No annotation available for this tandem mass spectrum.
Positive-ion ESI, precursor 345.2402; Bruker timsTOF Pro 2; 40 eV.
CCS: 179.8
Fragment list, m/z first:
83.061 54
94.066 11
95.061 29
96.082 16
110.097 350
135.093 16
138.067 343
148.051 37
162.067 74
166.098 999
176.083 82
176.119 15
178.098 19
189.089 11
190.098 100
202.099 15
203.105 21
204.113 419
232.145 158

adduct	[M+H]+
fragments	232.145 C13H18N3O+, 204.113 C11H14N3O+, 190.098 C10H12N3O+, 176.083 C9H10N3O+, 166.098 C8H12N3O+, 162.067 C8H8N3O+, 138.067 C6H8N3O+, 110.097 C7H12N+
formula	C18H28N6O
smiles	CN1CCCC(CN(C)c2cncc(OCC)n2)C1c1cncn1C
